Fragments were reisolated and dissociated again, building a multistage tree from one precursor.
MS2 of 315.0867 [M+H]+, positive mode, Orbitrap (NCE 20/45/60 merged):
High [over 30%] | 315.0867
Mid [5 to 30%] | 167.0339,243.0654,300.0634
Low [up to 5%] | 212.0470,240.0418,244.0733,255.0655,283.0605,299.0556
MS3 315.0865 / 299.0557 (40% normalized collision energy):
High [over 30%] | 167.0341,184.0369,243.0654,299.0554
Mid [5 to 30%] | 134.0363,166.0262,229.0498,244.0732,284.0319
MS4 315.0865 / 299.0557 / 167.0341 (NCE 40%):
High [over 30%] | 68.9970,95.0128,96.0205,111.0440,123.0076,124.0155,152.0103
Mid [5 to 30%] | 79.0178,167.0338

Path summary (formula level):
C17H15O6+, minus CH4 gives C16H11O6+
Chemical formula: C17H14O6. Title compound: Odoratin. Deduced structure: COc1ccc(-c2coc3cc(O)c(OC)cc3c2=O)cc1O.
